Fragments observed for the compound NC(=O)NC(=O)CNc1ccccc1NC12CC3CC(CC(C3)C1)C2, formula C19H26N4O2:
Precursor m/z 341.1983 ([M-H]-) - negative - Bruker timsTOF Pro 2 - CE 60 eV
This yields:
S [> 30 %]: 117.046 [C7H5N2-], 241.171 [C16H21N2-] | M [5–30 %]: 106.054 [C6H6N2-], 240.161 [C16H20N2-], 255.189 [C17H23N2-], 298.190 [C18H24N3O-] | W [≤ 5 %]: 146.049 [C8H6N2O-], 147.056 [C8H7N2O-]
